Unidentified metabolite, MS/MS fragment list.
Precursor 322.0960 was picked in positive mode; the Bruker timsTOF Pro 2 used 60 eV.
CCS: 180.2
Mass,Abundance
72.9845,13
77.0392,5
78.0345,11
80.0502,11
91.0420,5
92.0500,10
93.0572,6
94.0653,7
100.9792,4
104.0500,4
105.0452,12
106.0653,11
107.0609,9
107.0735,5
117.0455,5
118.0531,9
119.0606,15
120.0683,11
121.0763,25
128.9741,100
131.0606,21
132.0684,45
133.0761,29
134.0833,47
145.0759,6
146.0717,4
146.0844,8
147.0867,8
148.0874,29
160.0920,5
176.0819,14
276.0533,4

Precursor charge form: [M+H]+. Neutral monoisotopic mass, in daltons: 321.0880. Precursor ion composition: C15H17ClN3O3+. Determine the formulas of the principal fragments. 176.0819 C9H10N3O+; 148.0874 C8H10N3+; 133.0761 C8H9N2+; 132.0684 C8H8N2+; 131.0606 C8H7N2+; 128.9741 C5H2ClO2+; 121.0763 C7H9N2+; 119.0606 C7H7N2+. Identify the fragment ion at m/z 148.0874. C8H10N3+. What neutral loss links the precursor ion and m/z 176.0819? C6H7ClO2. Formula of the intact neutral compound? C15H16ClN3O3. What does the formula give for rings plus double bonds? 9. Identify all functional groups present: amide, aniline nitrogen, pyridine, morpholine, furan, aryl chloride. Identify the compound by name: 5-chloro-N-{[2-(morpholin-4-yl)pyridin-4-yl]methyl}furan-2-carboxamide. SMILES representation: O=C(NCc1ccnc(N2CCOCC2)c1)c1ccc(Cl)o1.
